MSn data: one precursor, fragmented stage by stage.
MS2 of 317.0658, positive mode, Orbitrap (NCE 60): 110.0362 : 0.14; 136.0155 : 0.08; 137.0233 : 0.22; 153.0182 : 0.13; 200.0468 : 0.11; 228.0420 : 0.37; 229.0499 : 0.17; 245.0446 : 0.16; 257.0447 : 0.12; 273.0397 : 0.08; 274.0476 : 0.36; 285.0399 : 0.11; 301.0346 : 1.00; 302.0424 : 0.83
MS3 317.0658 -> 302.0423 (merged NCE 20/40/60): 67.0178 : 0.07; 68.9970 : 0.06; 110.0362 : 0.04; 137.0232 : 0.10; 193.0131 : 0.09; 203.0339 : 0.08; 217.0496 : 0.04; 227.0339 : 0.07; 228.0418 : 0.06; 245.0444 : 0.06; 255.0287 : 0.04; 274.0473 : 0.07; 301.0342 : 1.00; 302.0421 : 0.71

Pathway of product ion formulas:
C16H13O7+ -(CH3)-> C15H10O7+
ADDUCT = [M+H]+
FORMULA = C16H12O7
CLASS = Phenylpropanoids and polyketides > Flavonoids
NP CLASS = Shikimates and Phenylpropanoids; Flavonoids
SMILES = COc1cc(O)cc2oc(-c3ccc(O)c(O)c3)c(O)c(=O)c12
NAME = Azaleatin
REPORTED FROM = Rhododendron luteum, Rhododendron dauricum, Carya illinoinensis, among others
